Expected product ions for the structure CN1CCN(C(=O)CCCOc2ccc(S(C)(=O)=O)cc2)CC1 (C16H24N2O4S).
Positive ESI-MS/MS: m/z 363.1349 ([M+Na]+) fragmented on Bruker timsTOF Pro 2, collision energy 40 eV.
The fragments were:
major (over 30%): 169.134; 209.140; 254.142. moderate (5 to 30%): 102.092; 262.167. minor (up to 5%): 243.112; 362.123.
